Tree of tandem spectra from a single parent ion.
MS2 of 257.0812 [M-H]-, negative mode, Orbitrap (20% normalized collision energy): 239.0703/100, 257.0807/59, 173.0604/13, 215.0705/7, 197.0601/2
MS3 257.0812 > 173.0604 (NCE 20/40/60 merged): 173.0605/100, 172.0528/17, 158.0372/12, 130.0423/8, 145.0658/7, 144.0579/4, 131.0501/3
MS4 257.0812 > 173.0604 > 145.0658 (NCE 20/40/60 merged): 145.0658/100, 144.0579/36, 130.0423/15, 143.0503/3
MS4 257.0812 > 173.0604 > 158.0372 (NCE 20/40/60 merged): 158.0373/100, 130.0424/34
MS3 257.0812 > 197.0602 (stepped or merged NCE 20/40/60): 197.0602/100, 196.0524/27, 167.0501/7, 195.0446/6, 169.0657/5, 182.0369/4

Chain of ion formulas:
C15H13O4- -(C4H4O2)-> C11H9O2- -(CO)-> C10H9O-
C15H13O4- -(C4H4O2)-> C11H9O2- -(CH3)-> C10H6O2-
C15H13O4- -(C2H4O2)-> C13H9O2-
1. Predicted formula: C15H14O4
2. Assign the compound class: Benzenoids > Naphthalenes > Naphthols and derivatives
3. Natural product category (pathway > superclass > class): Polyketides; Naphthalenes
4. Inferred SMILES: CC(=O)c1c(O)cc2cccc3c2c1CC(C)(O)O3
5. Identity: Beijinchrome D
6. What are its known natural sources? Nocardia beijingensis
